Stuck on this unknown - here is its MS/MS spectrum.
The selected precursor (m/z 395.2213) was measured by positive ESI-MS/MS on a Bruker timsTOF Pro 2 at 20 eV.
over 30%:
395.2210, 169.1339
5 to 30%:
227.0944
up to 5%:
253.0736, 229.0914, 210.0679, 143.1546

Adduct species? [M+H]+
What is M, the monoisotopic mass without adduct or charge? 394.2136
Q: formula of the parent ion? C20H32ClN4O2+
What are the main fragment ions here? 227.0944 C11H16ClN2O+; 169.1339 C9H17N2O+
Ion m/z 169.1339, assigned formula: C9H17N2O+
Neutral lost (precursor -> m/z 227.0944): C9H16N2O
Proposed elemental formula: C20H31ClN4O2
Determine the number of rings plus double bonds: 7
Which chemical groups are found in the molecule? tertiary amine; aniline nitrogen; urea; benzene ring; morpholine; aryl chloride
Proposed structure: CN1CCCCC(CNC(=O)NCc2cc(Cl)ccc2N2CCOCC2)C1
